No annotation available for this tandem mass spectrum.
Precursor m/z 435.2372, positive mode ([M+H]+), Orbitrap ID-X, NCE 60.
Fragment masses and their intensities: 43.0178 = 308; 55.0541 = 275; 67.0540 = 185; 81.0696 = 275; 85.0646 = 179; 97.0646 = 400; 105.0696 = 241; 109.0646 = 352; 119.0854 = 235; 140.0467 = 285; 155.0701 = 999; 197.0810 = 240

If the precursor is [M+H]+, then M = 435.2372 - 1.0073 = 434.2299 Da.
Mass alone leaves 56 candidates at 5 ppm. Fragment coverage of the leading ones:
C22H36F2O4S -0.7 ppm, 100%
C19H35ClN4O5 +0.7 ppm, 100%
C18H35N4O6P +1.2 ppm, 100%
C24H34O7 -1.2 ppm, 100%
C17H31FN6O6 +2.3 ppm, 100%
Equal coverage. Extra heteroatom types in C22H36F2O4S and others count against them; C24H34O7 stands (-1.2 ppm, RDBE 8).
Can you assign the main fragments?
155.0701 C8H11O3+, loss of C16H24O4
140.0467 C7H8O3+, loss of C17H27O4
109.0646 C7H9O+, loss of C17H26O6
97.0646 C6H9O+, loss of C18H26O6
81.0696 C6H9+, loss of C18H26O7
55.0541 C4H7+, loss of C20H28O7
43.0178 C2H3O+, loss of C22H32O6
The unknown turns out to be Verrucosidinol; its formula is C24H34O7 and its SMILES is COc1c(C)c(C(C)(O)C(O)C(C)=CC(C)=CC2(C)OC(C)C3(C)OC23)oc(=O)c1C.
